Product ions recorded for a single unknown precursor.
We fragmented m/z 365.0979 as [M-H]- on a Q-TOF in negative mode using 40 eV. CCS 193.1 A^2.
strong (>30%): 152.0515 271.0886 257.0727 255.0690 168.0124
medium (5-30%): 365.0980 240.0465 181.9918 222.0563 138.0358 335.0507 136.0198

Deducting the [M-H]- adduct from the precursor gives 365.0979 + 1.0073 = 366.1052 Da.
Candidate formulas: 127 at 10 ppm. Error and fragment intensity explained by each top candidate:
C17H19FN2O4S +0.6 ppm, 100%
C10H19FN8O2S2 -1.3 ppm, 97%
C16H17F2N4O2P -1.5 ppm, 100%
C13H18N8OS2 +1.8 ppm, 100%
Equally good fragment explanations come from C17H19FN2O4S and C13H18N8OS2. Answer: C17H19FN2O4S, with +0.6 ppm error and RDBE 9.
What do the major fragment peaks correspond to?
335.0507 C15H12FN2O4S-, loss of C2H6
271.0886 C15H12FN2O2-, loss of C2H6O2S
181.9918 C7H4NO3S-, loss of C10H14FNO
168.0124 C7H6NO2S-, loss of C10H12FNO2
152.0515 C8H7FNO-, loss of C9H11NO3S
We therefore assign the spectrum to COc1ccc(CN(C)C(=O)c2ccccc2NS(C)(=O)=O)cc1F, a compound of formula C17H19FN2O4S.
